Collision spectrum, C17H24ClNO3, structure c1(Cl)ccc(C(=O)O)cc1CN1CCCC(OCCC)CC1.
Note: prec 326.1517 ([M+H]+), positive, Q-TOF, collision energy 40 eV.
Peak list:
169.0055;100% "C8H6ClO2+",
212.0475;16% "C10H11ClNO2+",
266.0942;7% "C14H17ClNO2+"
